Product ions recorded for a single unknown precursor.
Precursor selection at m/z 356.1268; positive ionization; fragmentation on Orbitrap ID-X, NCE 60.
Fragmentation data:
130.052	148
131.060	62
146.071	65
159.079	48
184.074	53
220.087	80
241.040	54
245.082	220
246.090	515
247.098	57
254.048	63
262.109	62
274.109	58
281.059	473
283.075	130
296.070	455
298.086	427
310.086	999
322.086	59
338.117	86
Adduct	[M+H]+
Formula	C18H18ClN5O
Class	Benzene and substituted derivatives / Aniline and substituted anilines
Smiles	OCCCNc1cc(-c2ccnc(Nc3cccc(Cl)c3)n2)ccn1
